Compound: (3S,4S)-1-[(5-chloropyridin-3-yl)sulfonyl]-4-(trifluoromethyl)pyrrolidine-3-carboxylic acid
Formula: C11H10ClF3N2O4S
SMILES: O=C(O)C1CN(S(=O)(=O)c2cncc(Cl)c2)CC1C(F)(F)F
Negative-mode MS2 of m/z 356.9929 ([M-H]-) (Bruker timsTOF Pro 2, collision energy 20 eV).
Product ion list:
* 313.0034; 1.00
* 190.9687; 0.29
* 356.9927; 0.18
* 175.9578; 0.07
* 292.9947; 0.02
Ion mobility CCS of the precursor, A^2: 172.8
